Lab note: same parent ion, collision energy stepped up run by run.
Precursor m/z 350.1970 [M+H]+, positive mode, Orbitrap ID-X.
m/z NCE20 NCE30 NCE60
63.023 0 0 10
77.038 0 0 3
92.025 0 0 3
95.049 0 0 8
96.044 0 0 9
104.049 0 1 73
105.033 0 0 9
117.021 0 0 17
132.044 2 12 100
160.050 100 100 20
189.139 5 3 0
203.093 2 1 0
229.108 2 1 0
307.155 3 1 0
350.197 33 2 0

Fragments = 160.050 C8H6N3O+, 104.049 C7H6N+
Formula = C20H23N5O
Smiles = c1ccc(C)c(C)c1N1CCN(C(=O)c2ccc3c(c2)nnn3C)CC1
